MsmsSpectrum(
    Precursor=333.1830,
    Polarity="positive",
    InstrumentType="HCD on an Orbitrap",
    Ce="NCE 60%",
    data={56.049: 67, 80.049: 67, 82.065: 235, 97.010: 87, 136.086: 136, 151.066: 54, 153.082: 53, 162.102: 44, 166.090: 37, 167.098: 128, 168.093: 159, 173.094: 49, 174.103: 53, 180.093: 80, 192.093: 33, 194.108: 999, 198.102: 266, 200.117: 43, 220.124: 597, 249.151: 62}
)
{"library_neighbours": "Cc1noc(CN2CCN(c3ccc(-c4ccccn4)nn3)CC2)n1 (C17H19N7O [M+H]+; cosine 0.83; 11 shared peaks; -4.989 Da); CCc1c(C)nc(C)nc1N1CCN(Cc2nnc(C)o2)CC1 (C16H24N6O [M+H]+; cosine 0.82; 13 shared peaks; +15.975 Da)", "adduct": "[M+H]+", "formula": "C16H21FN6O", "precursor_ion": "C16H22FN6O+", "rdbe": "9", "smiles": "Cc1nnc(CN2CCN(c3nc(C4CC4)nc(C)c3F)CC2)o1"}
